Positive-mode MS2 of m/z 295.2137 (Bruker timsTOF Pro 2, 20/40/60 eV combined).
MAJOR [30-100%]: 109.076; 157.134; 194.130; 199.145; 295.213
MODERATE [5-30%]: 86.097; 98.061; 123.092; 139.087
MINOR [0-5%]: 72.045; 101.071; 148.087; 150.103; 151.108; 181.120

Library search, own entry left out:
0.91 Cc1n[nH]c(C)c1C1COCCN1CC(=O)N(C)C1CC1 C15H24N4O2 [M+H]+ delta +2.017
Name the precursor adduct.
[M+H]+
Formula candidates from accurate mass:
C15H26N4O2 (+2.9 ppm), C10H27ClN8 (+5.8 ppm), C12H30N4O2S (-8.6 ppm); 10 CHNOPSFCl formulas within 10 ppm
Proposed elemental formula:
C15H26N4O2
Propose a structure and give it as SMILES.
CCC(C)NC(=O)CN1CCOCC1c1c(C)n[nH]c1C
